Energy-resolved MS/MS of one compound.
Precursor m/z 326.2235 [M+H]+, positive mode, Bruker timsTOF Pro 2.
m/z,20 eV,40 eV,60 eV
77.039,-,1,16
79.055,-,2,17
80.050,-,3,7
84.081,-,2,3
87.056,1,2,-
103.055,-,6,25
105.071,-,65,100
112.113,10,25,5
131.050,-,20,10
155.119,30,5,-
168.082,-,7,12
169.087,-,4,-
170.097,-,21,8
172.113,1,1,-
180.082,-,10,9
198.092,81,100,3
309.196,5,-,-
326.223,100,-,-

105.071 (C8H9+) becomes the base peak at high energy, while 326.223 (C20H28N3O+) holds that role at low energy.
Q: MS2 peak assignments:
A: 198.092 C13H12NO+, 170.097 C12H12N+, 168.082 C12H10N+, 155.119 C8H15N2O+, 112.113 C7H14N+, 105.071 C8H9+, 103.055 C8H7+, 79.055 C6H7+
Q: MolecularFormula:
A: C20H27N3O
Q: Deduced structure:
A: CC(N)C1CCCN(C(=O)c2cccn2CCc2ccccc2)C1
